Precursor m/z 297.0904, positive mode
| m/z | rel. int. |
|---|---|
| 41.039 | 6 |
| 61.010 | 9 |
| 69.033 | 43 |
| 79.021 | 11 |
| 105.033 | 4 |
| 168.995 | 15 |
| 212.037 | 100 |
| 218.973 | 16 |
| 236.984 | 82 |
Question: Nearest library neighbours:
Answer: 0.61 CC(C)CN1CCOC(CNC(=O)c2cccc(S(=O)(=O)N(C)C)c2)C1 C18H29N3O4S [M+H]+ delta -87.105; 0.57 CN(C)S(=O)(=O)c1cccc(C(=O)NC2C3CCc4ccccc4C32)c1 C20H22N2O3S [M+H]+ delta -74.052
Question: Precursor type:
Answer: [M+H-H2O]+
Question: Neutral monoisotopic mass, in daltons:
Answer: 314.0936
Question: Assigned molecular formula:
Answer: C13H18N2O5S
Question: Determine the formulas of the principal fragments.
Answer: 212.037 C9H10NO3S+, 168.995 C7H5O3S+, 105.033 C7H5O+, 69.033 C4H5O+, 41.039 C3H5+
Question: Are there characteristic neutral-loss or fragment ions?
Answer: 105.033 = benzoyl
Question: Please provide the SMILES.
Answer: CC(CNC(=O)c1cccc(S(=O)(=O)N(C)C)c1)C(=O)O
Question: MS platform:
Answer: Orbitrap ID-X
Question: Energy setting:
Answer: 30% (normalized)
